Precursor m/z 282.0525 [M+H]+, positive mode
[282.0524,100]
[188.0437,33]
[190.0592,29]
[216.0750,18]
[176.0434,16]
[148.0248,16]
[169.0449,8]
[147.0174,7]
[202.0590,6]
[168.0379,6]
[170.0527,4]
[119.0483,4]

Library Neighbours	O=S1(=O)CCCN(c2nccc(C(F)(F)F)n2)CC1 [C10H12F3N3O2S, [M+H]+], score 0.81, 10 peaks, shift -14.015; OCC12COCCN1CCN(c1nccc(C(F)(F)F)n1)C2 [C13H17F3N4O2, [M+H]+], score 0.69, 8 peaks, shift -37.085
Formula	C9H10F3N3O2S
Smiles	O=S1(=O)CCN(c2nccc(C(F)(F)F)n2)CC1
Name	4-[4-(trifluoromethyl)pyrimidin-2-yl]-1lambda6-thiomorpholine-1,1-dione
Instrument	Bruker timsTOF Pro 2
Collision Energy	20/40/60 eV combined
Ccs	156.9
